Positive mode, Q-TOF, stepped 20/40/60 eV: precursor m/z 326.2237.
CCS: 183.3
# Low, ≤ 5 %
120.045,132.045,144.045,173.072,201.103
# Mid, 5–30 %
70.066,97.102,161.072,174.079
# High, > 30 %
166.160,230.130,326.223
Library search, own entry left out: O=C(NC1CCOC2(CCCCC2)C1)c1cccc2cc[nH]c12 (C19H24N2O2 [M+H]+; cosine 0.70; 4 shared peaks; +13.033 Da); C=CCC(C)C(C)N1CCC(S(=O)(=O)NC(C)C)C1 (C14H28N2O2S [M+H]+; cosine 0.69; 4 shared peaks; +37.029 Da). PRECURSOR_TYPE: [M+H]+. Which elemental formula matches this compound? C20H27N3O. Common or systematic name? 2-{[cyclopropyl(4-methylcyclohexyl)amino]methyl}-3-methyl-3,4-dihydroquinazolin-4-one. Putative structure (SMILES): CC1CCC(N(Cc2nc3ccccc3c(=O)n2C)C2CC2)CC1.
